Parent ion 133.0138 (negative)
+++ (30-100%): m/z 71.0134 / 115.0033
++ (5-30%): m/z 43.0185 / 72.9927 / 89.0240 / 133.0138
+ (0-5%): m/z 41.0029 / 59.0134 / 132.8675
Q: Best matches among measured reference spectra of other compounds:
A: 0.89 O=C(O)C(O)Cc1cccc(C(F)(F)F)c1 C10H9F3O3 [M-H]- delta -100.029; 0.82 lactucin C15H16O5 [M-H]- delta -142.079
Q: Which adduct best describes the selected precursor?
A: [M-H]-
Q: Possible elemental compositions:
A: C4H6O5 (-3.3 ppm)
Q: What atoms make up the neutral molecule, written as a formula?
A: C4H6O5
Q: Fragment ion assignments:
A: 115.0033 C4H3O4-, 89.0240 C3H5O3-, 72.9927 C2HO3-, 71.0134 C3H3O2-, 43.0185 C2H3O-
Q: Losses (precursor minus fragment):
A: H2O (water) to 115.0033, CO2 (carbon dioxide) to 89.0240, C2H4O2 (acetic acid) to 72.9927
Q: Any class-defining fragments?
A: 59.0134 = acetate or sugar cross-ring ion
Q: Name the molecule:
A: malic acid
Q: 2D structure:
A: O=C(O)CC(O)C(=O)O
Q: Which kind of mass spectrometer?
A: Orbitrap ID-X
Q: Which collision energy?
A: 30% (normalized)
